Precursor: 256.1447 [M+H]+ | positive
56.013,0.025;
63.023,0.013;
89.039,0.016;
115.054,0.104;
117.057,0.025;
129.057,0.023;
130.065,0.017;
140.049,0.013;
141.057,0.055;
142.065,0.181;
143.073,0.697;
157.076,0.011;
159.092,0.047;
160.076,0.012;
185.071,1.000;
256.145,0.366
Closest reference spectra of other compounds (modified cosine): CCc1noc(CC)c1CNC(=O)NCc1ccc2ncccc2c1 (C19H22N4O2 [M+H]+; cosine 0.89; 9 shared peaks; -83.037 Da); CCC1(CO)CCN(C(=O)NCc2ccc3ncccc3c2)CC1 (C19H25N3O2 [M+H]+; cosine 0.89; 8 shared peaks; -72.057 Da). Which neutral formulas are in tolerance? C7H19ClFN7 (-0.1 ppm), C15H17N3O (+1.0 ppm), C12H18FN3O2 (-3.5 ppm), C7H21N5O3S (+3.6 ppm). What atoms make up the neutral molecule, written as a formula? C15H17N3O. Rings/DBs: 9. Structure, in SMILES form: C1CC1CNC(=O)NCc1ccc2ncccc2c1. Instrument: Orbitrap ID-X, MSn scans merged into one pseudo-MS2. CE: NCE 20/30/40/60 merged.
